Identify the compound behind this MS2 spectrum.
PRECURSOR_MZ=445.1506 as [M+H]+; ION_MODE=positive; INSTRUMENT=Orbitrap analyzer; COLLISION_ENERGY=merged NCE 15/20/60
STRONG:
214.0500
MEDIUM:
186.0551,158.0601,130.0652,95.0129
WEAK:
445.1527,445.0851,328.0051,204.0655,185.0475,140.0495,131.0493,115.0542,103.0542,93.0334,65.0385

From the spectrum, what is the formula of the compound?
C24H20N4O5
Inferred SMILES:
c1ccc(C(=O)Nc2cccc(-c3nc(-c4ccc5c(c4)N(CCC)C(=O)CO5)no3)c2)o1
Known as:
N-{3-[3-(3-OXO-4-PROPYL-3,4-DIHYDRO-2H-1,4-BENZOXAZIN-6-YL)-1,2,4-OXADIAZOL-5-YL]PHENYL}FURAN-2-CARBOXAMIDE
